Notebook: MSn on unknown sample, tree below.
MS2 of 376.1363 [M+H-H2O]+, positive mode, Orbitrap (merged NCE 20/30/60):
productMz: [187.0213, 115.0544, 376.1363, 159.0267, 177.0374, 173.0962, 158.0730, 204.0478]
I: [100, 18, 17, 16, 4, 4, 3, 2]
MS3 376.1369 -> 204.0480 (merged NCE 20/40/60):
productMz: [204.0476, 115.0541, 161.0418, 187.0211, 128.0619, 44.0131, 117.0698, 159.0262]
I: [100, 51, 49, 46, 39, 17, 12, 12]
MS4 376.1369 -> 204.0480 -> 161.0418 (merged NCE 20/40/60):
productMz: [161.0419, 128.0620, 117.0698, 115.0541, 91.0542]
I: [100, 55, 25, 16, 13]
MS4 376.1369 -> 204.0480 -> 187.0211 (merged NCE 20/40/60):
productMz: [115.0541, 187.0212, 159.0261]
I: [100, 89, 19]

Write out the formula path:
C23H22NO2S+ -(C12H12O)-> C11H10NOS+ -(CHNO)-> C10H9S+
C23H22NO2S+ -(C12H12O)-> C11H10NOS+ -(H3N)-> C11H7OS+
What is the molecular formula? C23H23NO3S. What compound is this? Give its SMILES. C1(O)(CNC(=O)c2ccc(-c3ccsc3)cc2)CCCc2cc(OC)ccc21.
